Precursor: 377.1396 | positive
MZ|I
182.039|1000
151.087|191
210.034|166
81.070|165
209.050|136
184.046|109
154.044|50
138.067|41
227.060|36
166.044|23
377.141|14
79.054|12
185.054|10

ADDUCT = [M+H]+
FORMULA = C16H20N6O3S
SMILES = O=C(Cc1csc(N2CCNC2=O)n1)NC1CCC(c2ncno2)CC1
NAME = N-[4-(1,2,4-oxadiazol-5-yl)cyclohexyl]-2-[2-(2-oxoimidazolidin-1-yl)-1,3-thiazol-4-yl]acetamide
INSTRUMENT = Bruker timsTOF Pro 2
COLLISION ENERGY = 40 eV
CCS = 198.5
